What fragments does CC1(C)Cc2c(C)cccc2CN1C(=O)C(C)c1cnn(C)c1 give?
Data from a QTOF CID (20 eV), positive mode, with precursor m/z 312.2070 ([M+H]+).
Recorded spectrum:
major: 159.117, 312.208 | moderate: 109.076, 176.144 | minor: 131.086, 137.071, 166.098
Collision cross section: 176.6
